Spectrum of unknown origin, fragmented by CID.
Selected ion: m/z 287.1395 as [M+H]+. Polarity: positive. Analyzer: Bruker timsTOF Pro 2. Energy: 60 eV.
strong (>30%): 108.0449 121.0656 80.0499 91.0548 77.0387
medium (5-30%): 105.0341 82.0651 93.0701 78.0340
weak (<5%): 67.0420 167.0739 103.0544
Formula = C16H18N2O3
Smiles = COC(=O)CC(NC(=O)c1cccn1C)c1ccccc1
